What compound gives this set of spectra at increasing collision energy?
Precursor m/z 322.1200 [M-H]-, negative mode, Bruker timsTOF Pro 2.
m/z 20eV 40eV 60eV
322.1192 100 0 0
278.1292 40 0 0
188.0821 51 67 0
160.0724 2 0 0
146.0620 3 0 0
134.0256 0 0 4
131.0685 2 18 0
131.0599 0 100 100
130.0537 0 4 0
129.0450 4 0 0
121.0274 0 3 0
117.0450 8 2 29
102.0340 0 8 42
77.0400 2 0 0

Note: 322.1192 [C18H16N3O3-] is the top peak at low CE, replaced by 131.0599 [C8H7N2-] once the energy is high.
FRAGMENTS	278.1292 C17H16N3O-; 188.0821 C10H10N3O-; 131.0599 C8H7N2-; 117.0450 C7H5N2-; 102.0340 C7H4N-
FORMULA	C18H17N3O3
SMILES	CN(Cc1ccc(C(=O)O)cc1)C(=O)Cn1ncc2ccccc21
